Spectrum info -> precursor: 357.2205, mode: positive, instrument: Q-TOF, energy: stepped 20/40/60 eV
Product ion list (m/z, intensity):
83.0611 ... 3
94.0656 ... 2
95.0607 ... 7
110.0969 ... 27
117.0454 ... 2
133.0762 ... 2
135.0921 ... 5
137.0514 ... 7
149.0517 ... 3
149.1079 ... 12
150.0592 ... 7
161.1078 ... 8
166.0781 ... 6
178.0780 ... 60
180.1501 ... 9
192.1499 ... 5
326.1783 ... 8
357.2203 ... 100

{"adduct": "[M+H]+", "precursor_ion": "C19H26FN6+", "formula": "C19H25FN6", "rdbe": "10", "smiles": "CN1CCCC(CNc2nc3c(F)cccc3n2C)C1c1ccnn1C"}
